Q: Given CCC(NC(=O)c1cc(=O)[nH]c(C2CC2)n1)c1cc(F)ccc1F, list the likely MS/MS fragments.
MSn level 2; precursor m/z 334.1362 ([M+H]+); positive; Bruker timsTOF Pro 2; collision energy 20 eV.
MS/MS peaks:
127.0359 <37> C7H5F2+
155.0672 <25> C9H9F2+
163.0506 <3> C8H7N2O2+
180.0774 <100> C8H10N3O2+
334.1372 <16> C17H18F2N3O2+
Collision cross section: 185.2
